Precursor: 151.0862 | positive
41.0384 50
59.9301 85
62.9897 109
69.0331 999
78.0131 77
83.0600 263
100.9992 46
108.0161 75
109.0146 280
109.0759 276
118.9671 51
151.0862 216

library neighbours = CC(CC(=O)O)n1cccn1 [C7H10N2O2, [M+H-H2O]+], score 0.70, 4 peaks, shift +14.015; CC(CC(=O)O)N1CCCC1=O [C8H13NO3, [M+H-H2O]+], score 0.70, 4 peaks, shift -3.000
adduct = [M+H-H2O]+
neutral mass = 168.0899
candidate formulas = C8H12N2O2 (-2.3 ppm)
formula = C8H12N2O2
fragments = 109.0759 C6H9N2+, 83.0600 C4H7N2+, 69.0331 C4H5O+, 41.0384 C3H5+
rdbe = 4
smiles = c1(C)ccn(CC(C)C(=O)O)n1
instrument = Orbitrap ID-X, MSn scans merged into one pseudo-MS2
collision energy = stepped or merged NCE 20/30/40/60
